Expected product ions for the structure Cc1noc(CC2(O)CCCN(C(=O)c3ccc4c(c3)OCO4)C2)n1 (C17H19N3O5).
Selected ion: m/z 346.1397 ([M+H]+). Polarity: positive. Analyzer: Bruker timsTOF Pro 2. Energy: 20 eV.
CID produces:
large (>30%) at m/z 149.0240 [C8H5O3+].
medium (5-30%) at m/z 180.1137 [C9H14N3O+] 328.1299 [C17H18N3O4+] 346.1405 [C17H20N3O5+].
Ion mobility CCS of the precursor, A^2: 179.9
